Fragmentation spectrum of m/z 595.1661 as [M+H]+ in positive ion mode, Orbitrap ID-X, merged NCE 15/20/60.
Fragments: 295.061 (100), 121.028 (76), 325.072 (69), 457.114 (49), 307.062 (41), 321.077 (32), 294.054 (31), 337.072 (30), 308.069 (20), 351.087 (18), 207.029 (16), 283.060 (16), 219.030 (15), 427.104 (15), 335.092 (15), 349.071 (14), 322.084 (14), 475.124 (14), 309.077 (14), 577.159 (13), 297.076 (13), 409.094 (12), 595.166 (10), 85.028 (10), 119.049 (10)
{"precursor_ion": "C27H31O15+", "fragments": "457.114 C23H21O10+, 325.072 C18H13O6+, 321.077 C19H13O5+, 307.062 C18H11O5+, 295.061 C17H11O5+", "formula": "C27H30O15", "rdbe": "13", "class": "Flavonoids / Flavonoid glycosides", "np_class": "Shikimates and Phenylpropanoids > Flavonoids > Flavones", "smiles": "O=c1cc(-c2ccc(O)cc2)oc2c(C3OC(CO)C(O)C(O)C3O)c(O)c(C3OC(CO)C(O)C(O)C3O)c(O)c12", "name": "Vicenin 2"}
